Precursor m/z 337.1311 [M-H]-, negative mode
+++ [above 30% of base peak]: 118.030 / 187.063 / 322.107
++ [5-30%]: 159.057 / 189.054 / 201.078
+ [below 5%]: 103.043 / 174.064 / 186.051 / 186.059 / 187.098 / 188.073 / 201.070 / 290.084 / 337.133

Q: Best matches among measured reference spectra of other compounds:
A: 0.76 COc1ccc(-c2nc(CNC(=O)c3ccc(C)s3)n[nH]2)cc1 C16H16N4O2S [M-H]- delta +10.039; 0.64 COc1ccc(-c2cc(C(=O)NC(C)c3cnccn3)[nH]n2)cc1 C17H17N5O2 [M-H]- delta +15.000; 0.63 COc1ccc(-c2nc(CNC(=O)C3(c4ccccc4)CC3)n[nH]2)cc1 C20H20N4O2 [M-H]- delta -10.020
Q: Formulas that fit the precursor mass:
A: C18H18N4O3 (+1.4 ppm), C15H25ClF2N2S (-3.3 ppm), C9H23N8O2PS (-5.5 ppm), C18H18F4N2 (-6.6 ppm), C18H23FO3S (+9.4 ppm); 56 CHNOPSFCl formulas within 10 ppm
Q: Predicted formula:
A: C18H18N4O3
Q: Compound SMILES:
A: COc1ccc(-c2nc(CNC(=O)c3ccccc3OC)n[nH]2)cc1
Q: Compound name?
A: 2-methoxy-N-{[5-(4-methoxyphenyl)-1H-1,2,4-triazol-3-yl]methyl}benzamide
Q: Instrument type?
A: Bruker timsTOF Pro 2
Q: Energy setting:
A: 40 eV
Q: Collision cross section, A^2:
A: 188.8
